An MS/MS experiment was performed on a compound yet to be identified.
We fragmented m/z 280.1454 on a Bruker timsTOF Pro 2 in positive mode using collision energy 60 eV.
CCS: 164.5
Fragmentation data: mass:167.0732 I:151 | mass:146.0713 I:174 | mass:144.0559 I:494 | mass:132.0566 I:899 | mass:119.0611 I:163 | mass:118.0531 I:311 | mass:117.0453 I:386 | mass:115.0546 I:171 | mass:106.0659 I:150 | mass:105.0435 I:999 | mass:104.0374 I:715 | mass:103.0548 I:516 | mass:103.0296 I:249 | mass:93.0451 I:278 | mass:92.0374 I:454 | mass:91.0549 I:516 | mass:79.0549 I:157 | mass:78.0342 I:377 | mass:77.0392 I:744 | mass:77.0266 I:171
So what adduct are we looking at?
[M+H]+
Write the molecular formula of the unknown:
C17H17N3O
Give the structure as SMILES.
c1ccccc1C1CN(c2ccc(C#N)nc2)C(C)CO1
Which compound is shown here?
5-(5-methyl-2-phenylmorpholin-4-yl)pyridine-2-carbonitrile
